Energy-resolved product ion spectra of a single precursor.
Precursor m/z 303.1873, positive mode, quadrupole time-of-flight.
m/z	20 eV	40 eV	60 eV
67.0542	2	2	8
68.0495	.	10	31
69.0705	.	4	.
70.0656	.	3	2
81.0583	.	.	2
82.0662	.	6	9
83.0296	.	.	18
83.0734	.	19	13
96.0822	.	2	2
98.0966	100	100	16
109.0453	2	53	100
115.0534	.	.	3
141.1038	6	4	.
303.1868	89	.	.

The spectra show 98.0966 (C6H12N+) as the strongest signal at low energy, with 109.0453 (C7H6F+) taking its place at high energy.
adduct	[M+H-H2O]+
fragments	109.0453 C7H6F+, 98.0966 C6H12N+, 83.0734 C5H9N+, 68.0495 C4H6N+
formula	C18H25FN2O2
smiles	CN(CC(O)C1CC1)C(=O)NCC1(c2ccc(F)cc2)CCC1
